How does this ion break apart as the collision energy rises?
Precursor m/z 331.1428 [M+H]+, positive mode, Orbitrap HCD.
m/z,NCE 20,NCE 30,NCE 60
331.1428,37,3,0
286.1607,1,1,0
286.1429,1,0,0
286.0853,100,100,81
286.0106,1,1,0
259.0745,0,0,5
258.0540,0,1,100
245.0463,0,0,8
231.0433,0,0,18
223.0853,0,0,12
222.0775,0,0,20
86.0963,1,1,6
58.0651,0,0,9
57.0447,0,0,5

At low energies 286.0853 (C14H13ClN5+) dominates the spectrum; 258.0540 (C12H9ClN5+) does so at high energies.
{"fragments": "286.0853 C14H13ClN5+, 258.0540 C12H9ClN5+, 231.0433 C11H8ClN4+, 223.0853 C12H9N5+, 222.0775 C12H8N5+", "formula": "C16H19ClN6", "smiles": "n1cc2c(NCCCN(C)C)ncnc2n1-c1ccc(Cl)cc1"}
